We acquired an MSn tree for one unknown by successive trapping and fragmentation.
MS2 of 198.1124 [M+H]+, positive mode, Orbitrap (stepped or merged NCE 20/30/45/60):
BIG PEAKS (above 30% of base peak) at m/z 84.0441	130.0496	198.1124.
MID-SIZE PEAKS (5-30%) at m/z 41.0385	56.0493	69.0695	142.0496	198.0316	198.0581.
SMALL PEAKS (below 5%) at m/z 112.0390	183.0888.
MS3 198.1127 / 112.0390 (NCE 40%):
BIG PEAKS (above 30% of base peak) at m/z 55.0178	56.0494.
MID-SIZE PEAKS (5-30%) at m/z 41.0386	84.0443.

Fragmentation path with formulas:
C10H16NO3+, minus C5H10O gives C5H6NO2+
{"formula": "C10H15NO3", "smiles": "O=C(O)C1CC(=O)N(C2CCCC2)C1"}
